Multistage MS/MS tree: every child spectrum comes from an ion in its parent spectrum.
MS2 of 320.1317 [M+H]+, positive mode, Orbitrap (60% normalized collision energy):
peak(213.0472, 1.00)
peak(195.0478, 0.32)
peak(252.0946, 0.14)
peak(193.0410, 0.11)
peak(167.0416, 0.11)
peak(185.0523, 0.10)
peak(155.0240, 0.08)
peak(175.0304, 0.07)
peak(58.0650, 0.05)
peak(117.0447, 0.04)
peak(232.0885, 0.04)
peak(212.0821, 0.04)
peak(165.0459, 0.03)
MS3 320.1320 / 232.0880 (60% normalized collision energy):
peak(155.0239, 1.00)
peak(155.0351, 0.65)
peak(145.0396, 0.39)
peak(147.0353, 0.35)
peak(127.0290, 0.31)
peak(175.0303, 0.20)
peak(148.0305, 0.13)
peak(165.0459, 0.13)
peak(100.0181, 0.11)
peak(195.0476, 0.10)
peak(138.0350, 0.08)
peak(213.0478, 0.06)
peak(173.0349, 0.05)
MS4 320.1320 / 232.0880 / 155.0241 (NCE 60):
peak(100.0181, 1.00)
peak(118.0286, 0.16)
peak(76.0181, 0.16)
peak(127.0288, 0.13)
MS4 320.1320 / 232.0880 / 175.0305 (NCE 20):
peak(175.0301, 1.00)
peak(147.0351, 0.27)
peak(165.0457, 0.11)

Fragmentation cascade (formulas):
C15H16F2N5O+, minus C3H5FN2 gives C12H11FN3O+, minus C3H8FN gives C9H3N2O+
C15H16F2N5O+, minus C3H5FN2 gives C12H11FN3O+, minus C3H7N gives C9H4FN2O+
MolecularFormula: C15H15F2N5O. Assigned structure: CN(CCn1cccn1)C(=O)c1cccc2[nH]c(C(F)F)nc12.
